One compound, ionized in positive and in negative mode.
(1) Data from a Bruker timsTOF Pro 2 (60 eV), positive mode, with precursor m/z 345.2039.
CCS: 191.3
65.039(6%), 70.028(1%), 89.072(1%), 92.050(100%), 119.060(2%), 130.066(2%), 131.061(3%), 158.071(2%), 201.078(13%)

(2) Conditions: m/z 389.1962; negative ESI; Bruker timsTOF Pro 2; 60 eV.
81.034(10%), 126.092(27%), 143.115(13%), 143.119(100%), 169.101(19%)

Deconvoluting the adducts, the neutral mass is 344.1966 from 345.2039 as [M+H]+; 344.1980 from 389.1962 as [M+HCOO]-.
{"formula": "C17H24N6O2", "fragments": "from the [M+H]+ precursor, 201.078 C10H9N4O+, 92.050 C6H6N+", "smiles": "CC(NC(=O)Nc1cnn(Cc2ccccn2)c1)C(=O)NC(C)(C)C"}
